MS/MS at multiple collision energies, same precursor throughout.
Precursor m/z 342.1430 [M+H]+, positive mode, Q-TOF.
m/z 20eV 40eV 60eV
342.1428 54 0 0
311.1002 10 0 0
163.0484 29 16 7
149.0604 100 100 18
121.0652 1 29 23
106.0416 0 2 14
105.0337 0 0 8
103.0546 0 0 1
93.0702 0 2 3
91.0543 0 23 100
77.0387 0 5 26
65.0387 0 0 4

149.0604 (C9H9O2+) dominates at low energy and 91.0543 (C7H7+) at high energy.
- From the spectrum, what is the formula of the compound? C16H18F3N3O2
- What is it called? 3-methoxy-N,4-dimethyl-N-{[1-(2,2,2-trifluoroethyl)-1H-imidazol-2-yl]methyl}benzamide
- Canonical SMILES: COc1cc(C(=O)N(C)Cc2nccn2CC(F)(F)F)ccc1C
